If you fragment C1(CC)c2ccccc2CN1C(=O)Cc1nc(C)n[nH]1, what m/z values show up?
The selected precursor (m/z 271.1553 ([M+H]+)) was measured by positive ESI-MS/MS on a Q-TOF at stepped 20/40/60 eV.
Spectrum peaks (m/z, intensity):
| Ion m/z | I | label |
| ---: | ---: | ---: |
| 91.055 | 50 | C7H7+ |
| 96.057 | 17 | C4H6N3+ |
| 115.055 | 9 | C9H7+ |
| 116.063 | 13 | C9H8+ |
| 124.052 | 12 | C5H6N3O+ |
| 129.071 | 10 | C10H9+ |
| 131.086 | 100 | C10H11+ |
| 141.078 | 13 | C5H9N4O+ |
| 148.113 | 14 | C10H14N+ |
| 271.156 | 59 | C15H19N4O+ |
